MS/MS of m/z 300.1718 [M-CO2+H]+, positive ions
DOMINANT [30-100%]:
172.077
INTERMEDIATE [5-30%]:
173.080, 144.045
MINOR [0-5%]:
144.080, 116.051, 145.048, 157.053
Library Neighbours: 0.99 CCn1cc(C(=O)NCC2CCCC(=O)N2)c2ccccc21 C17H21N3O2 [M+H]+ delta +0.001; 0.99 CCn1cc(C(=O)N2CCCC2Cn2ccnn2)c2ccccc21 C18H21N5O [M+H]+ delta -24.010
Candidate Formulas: C16H26FN3S2 (-2.5 ppm), C18H21N3O4 (+3.3 ppm), C13H30ClN3OS2 (+7.2 ppm), C19H22FN3S (+7.3 ppm); 50 CHNOPSFCl formulas within 10 ppm
Formula: C18H21N3O4
Fragments: 172.077 C11H10NO+
Rdbe: 10
Groups: amide, benzene ring, pyrrolidine, pyrimidine
Smiles: CCOc1ccc(C2CCCN2C(=O)Cn2ccc(=O)[nH]c2=O)cc1
Name: 1-{2-[2-(4-ethoxyphenyl)pyrrolidin-1-yl]-2-oxoethyl}-1,2,3,4-tetrahydropyrimidine-2,4-dione
Instrument: Bruker timsTOF Pro 2
Collision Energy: 40 eV
Ccs: 175.8
